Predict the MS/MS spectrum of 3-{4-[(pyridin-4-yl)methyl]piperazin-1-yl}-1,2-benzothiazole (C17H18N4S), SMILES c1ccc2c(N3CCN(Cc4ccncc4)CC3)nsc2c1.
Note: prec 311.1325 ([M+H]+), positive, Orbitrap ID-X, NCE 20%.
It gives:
LARGE (above 30% of base peak) at m/z 311.1322.
MEDIUM (5-30%) at m/z 177.0480; 232.0903.
SMALL (below 5%) at m/z 133.0758; 268.0901.
